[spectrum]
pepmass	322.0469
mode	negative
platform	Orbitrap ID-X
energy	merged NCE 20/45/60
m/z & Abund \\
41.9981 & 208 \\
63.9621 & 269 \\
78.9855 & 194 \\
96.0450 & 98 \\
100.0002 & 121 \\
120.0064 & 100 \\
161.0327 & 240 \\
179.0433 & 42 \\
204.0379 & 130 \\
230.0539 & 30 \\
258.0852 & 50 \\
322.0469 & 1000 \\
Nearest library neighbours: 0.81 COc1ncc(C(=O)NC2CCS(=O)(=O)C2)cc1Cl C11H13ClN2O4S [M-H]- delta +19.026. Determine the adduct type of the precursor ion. [M-H]-. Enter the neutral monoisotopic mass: 323.0551. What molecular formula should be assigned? C11H12F3N3O3S. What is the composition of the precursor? C11H11F3N3O3S-. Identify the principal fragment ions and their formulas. 258.0852 C11H11F3N3O-; 161.0327 C6H4F3N2-; 96.0450 C5H6NO-; 78.9855 CH3O2S-; 63.9621 O2S-; 41.9981 CNO-. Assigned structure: Cc1nc(C(=O)NC2CCS(=O)(=O)C2)cc(C(F)(F)F)n1.
